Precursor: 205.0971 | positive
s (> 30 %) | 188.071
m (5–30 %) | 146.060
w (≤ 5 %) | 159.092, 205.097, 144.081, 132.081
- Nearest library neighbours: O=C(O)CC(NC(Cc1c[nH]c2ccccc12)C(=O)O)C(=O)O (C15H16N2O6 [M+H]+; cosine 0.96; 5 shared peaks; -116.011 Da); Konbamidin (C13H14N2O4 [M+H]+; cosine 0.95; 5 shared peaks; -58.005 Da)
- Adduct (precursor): [M+H]+
- Which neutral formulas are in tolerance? C11H12N2O2 (-0.3 ppm), C6H13ClN6 (+3.9 ppm)
- Give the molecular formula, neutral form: C11H12N2O2
- Peak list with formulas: 188.071 C11H10NO2+, 159.092 C10H11N2+
- Peaks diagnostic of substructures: 159.092 = tryptophan immonium
- Chemical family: Organoheterocyclic compounds > Indoles and derivatives > Indolyl carboxylic acids and derivatives
- Molecular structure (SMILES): NC(Cc1c[nH]c2ccccc12)C(=O)O
- Library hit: D-Tryptophan
- Producer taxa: Atractylodes lancea, Solanum lycopersicum and others
- Which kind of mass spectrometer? Orbitrap ID-X
- Which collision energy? NCE 15
